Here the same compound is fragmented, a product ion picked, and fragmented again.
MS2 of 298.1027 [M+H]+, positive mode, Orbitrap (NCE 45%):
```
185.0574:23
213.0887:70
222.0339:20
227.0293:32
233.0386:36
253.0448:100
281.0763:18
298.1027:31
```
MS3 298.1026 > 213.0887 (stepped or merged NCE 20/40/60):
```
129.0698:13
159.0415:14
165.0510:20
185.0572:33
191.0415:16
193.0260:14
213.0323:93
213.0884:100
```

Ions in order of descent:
C13H14F6N+ -(CH2F3N)-> C12H12F3+
Formula: C13H13F6N
Smiles: FC(F)(F)c1cc(C2CCCCN2)cc(C(F)(F)F)c1
Name: (2S)-2-[3,5-bis(trifluoromethyl)phenyl]piperidine
